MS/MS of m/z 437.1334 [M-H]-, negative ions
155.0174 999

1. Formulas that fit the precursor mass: C13H32Cl2N6O2S2 (+0.4 ppm), C17H31N2O5PS2 (-1.2 ppm), C24H23FN2O3S (-1.5 ppm), C14H18F4N8O4 (+4.5 ppm); 128 CHNOPSFCl formulas within 5 ppm
2. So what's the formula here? C24H23FN2O3S
3. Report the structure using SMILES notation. Cc1ccc(S(=O)(=O)N2CCCc3cc(NC(=O)Cc4ccc(F)cc4)ccc32)cc1
4. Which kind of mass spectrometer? Orbitrap ID-X
5. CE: NCE 20
